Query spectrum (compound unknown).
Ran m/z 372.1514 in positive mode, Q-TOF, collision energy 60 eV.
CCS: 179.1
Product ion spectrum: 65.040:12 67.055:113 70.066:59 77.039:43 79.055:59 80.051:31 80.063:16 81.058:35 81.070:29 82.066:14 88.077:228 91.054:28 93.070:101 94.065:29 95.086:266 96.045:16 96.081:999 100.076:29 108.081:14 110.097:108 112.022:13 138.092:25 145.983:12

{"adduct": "[M+H]+", "formula": "C17H26ClN3O2S", "groups": "tertiary amine; urea; piperidine; morpholine; thiophene; aryl chloride", "smiles": "CCC1(N2CCOCC2)CCN(C(=O)Nc2c(C)csc2Cl)CC1"}
